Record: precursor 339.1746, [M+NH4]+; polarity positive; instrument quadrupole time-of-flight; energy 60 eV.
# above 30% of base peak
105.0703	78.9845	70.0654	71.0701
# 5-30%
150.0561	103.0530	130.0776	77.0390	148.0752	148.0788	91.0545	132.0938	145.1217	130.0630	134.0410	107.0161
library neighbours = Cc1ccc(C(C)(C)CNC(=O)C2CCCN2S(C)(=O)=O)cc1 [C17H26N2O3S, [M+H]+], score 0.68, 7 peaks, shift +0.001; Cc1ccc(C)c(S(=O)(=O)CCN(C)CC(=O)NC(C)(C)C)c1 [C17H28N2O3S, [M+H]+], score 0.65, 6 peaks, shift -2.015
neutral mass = 321.1399
formula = C17H23NO3S
smiles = Cc1ccc(C(=O)N(CCS(C)(=O)=O)C2CC2)c2c1CCC2
